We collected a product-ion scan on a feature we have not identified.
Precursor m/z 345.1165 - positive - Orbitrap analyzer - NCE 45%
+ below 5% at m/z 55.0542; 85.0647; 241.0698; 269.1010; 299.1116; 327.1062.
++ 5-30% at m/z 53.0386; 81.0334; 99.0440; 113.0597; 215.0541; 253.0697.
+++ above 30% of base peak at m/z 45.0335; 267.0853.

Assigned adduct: [M+H]+. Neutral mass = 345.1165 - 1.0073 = 344.1092 Da.
Mass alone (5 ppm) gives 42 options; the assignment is C14H15F3N4O3, error -1.2 ppm, RDBE 8.
Candidate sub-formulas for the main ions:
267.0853 C12H10F3N4+, loss of C2H6O3
253.0697 C11H8F3N4+, loss of C3H8O3
215.0541 C8H6F3N4+, loss of C6H10O3
113.0597 C6H9O2+, loss of C8H7F3N4O
99.0440 C5H7O2+, loss of C9H9F3N4O
85.0647 C5H9O+, loss of C9H7F3N4O2
81.0334 C5H5O+, loss of C9H11F3N4O2
53.0386 C4H5+, loss of C10H11F3N4O3
45.0335 C2H5O+, loss of C12H11F3N4O2
The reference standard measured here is 3-(methoxymethyl)-1-[2-(trifluoromethyl)pyrazolo[1,5-a]pyrazin-4-yl]pyrrolidine-3-carboxylic acid, C14H15F3N4O3, COCC1(C(=O)O)CCN(c2nccn3nc(C(F)(F)F)cc23)C1.
